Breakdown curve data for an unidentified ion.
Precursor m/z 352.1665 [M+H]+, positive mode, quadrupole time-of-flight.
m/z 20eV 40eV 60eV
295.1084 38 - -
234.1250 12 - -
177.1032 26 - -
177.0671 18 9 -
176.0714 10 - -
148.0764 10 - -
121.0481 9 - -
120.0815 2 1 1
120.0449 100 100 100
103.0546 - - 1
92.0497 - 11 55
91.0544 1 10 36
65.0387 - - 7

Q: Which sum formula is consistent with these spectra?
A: C20H21N3O3
Q: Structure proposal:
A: O=C(Cc1ccccc1)NCC(=O)Nc1ccc(C(=O)NC2CC2)cc1
Q: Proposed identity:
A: N-cyclopropyl-4-[2-(2-phenylacetamido)acetamido]benzamide
